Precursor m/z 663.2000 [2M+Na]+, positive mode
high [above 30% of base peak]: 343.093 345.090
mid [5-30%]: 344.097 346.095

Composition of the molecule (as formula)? C15H17ClN4O2. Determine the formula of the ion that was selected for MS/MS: C30H34Cl2N8NaO4+. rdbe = 9. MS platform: Bruker timsTOF Pro 2. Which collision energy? stepped 20/40/60 eV. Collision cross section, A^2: 242.4.
